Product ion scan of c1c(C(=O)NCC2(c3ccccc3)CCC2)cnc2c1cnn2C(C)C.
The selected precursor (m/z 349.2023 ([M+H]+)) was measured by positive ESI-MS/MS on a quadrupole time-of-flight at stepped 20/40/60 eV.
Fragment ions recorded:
```text
91.055: 0.14 (C7H7+)
117.070: 0.02 (C9H9+)
118.041: 0.08 (C6H4N3+)
119.048: 0.06
120.056: 0.04 (C6H6N3+)
136.051: 0.06
146.037: 0.14 (C7H4N3O+)
148.051: 0.25 (C7H6N3O+)
160.113: 0.03 (C11H14N+)
163.062: 0.04 (C7H7N4O+)
188.082: 0.13 (C10H10N3O+)
205.109: 0.03 (C10H13N4O+)
279.125: 0.29 (C16H15N4O+)
307.156: 0.23 (C18H19N4O+)
321.172: 0.04 (C19H21N4O+)
349.204: 1.00 (C21H25N4O+)
```
CCS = 190.3
